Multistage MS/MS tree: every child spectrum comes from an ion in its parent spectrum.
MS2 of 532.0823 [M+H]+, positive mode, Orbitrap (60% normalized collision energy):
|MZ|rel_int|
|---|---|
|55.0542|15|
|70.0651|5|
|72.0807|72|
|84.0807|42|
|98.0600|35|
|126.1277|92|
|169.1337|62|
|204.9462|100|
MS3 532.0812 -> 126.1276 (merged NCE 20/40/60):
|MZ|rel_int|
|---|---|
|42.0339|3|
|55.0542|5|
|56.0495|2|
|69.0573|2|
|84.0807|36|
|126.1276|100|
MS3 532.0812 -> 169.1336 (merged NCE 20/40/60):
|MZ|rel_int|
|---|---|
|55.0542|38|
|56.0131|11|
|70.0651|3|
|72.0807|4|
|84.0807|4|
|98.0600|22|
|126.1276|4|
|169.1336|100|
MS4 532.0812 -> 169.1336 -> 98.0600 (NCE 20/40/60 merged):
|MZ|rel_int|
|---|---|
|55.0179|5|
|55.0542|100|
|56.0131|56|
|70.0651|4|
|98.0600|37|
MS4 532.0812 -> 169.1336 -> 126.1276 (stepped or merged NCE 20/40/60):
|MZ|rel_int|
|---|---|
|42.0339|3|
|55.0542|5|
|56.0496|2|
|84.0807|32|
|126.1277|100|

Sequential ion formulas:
C20H25BrF2N5O3S+ -(C12H9BrF2N4O3S)-> C8H16N+
C20H25BrF2N5O3S+ -(C11H8BrF2N3O2S)-> C9H17N2O+ -(C4H9N)-> C5H8NO+
C20H25BrF2N5O3S+ -(C11H8BrF2N3O2S)-> C9H17N2O+ -(CHNO)-> C8H16N+
1. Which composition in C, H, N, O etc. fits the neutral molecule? C20H24BrF2N5O3S
2. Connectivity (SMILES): C(CCN1CCCC1)CNC(=O)Nc1snc(OCc2c(F)cc(Br)cc2F)c1C(N)=O
